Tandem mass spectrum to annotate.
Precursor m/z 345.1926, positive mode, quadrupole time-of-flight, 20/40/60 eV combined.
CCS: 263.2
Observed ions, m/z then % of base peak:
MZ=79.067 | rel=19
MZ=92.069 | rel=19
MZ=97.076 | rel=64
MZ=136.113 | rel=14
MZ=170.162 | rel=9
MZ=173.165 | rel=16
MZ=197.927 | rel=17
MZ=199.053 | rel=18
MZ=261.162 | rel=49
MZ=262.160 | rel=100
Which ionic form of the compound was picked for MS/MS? [M+H]+. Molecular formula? C18H24N4O3. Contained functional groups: amide; tertiary amine; benzene ring; piperazine. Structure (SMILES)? Cc1noc(C2CN(C(=O)COc3c(C)cccc3C)CCN2C)n1.
